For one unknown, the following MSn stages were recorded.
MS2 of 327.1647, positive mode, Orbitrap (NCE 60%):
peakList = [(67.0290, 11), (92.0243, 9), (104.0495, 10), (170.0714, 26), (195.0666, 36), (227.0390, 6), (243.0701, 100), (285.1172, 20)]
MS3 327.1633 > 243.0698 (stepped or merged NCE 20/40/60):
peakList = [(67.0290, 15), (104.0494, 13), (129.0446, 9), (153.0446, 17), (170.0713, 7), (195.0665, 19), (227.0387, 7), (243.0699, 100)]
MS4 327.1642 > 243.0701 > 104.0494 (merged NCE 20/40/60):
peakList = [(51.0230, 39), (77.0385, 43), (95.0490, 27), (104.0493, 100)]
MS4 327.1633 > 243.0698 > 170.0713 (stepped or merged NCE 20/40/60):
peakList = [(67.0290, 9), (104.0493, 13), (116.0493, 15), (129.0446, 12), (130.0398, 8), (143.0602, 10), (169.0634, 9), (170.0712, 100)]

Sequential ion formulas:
C18H23N4S+ -(C6H12)-> C12H11N4S+
1. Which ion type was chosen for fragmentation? [M+H]+
2. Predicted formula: C18H22N4S
3. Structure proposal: CCCN(CCC)c1nc(SC)nc(-c2ccccc2)c1C#N
